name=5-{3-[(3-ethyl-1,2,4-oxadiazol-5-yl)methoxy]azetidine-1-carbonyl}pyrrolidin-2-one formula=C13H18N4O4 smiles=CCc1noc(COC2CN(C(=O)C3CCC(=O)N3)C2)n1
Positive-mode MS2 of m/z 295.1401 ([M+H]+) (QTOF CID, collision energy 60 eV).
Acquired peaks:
```text
68.0515:0.02
69.0457:0.02 C3H5N2+
80.0514:0.05 C5H6N+
81.0461:0.43 C4H5N2+
81.0576:0.12 C5H7N+
84.0455:1.00 C4H6NO+
86.0604:0.02 C4H8NO+
96.0450:0.04 C5H6NO+
97.0776:0.03 C5H9N2+
107.0614:0.05 C6H7N2+
112.0625:0.04 C5H8N2O+
```
Ion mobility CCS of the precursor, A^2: 161.2
